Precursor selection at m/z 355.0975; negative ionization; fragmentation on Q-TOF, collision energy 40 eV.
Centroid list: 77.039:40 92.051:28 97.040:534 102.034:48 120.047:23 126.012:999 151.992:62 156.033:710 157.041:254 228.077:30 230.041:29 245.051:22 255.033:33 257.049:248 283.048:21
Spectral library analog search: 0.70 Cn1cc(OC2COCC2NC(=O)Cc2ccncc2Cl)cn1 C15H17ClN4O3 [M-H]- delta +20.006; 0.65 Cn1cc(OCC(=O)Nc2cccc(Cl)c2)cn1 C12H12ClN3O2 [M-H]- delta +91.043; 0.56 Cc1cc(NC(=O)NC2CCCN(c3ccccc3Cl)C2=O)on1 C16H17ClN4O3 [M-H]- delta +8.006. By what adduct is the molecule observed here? [M-H]-. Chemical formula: C18H17ClN4O2. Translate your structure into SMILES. CCc1nnc(CNc2ccccc2C(=O)Nc2ccc(Cl)cc2)o1. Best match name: N-(4-chlorophenyl)-2-{[(5-ethyl-1,3,4-oxadiazol-2-yl)methyl]amino}benzamide.
